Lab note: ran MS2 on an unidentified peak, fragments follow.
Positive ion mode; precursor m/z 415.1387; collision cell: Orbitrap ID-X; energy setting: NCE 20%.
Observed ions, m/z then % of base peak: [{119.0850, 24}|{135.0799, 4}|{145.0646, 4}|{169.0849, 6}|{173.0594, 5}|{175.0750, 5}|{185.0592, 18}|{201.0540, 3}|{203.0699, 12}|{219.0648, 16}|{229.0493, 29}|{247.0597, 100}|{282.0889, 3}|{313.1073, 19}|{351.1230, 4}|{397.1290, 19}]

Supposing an [M+H]+ ion, M works out to 415.1387 - 1.0073 = 414.1314 Da.
Within 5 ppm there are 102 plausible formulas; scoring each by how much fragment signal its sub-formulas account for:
C22H22O8 -0.1 ppm, 100%
C16H15FN10O3 +0.4 ppm, 94%
C20H24F2O5S +0.4 ppm, 93%
C15H22N6O6S -1.8 ppm, 100%
Rather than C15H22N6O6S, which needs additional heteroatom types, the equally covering C22H22O8 is selected (-0.1 ppm, RDBE 12).
Interpretation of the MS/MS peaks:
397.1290 C22H21O7+, loss of water (H2O)
313.1073 C18H17O5+, loss of C4H6O3
247.0597 C13H11O5+, loss of C9H12O3
229.0493 C13H9O4+, loss of C9H14O4
219.0648 C12H11O4+, loss of C10H12O4
203.0699 C12H11O3+, loss of C10H12O5
185.0592 C12H9O2+, loss of C10H14O6
Substructure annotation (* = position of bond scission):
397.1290 *C1c2cc3c(cc2C(c2cc(OC)c(OC)c(OC)c2)C2C(=O)OCC12)OCO3
247.0597 *C1c2cc3c(cc2C(O)C2COC(=O)C12)OCO3
229.0493 *C1c2cc3c(cc2C(*)C2C(=O)OCC12)OCO3
Here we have podophyllotoxin, C22H22O8, whose SMILES is COc1cc(C2c3cc4c(cc3C(O)C3COC(=O)C23)OCO4)cc(OC)c1OC.
Biosynthetic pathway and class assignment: Shikimates and Phenylpropanoids; Lignans; Arylnaphthalene and aryltetralin lignans
Which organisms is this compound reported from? Sinopodophyllum hexandrum, Podophyllum peltatum, Dysosma pleiantha and others
